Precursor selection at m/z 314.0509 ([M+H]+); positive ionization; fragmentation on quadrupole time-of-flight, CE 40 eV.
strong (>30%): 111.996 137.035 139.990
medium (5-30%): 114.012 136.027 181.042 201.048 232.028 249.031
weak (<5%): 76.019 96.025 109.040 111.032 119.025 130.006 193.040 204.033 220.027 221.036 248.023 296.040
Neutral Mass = 313.0430
Formula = C13H10ClF2N3O2
Precursor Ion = C13H11ClF2N3O2+
Fragments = 249.031 C11H8ClN3O2+; 137.035 C6H5N2O2+
Groups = amide, pyridine, aryl chloride
Smiles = O=C(Nc1cccnc1OCC(F)F)c1ccc(Cl)cn1
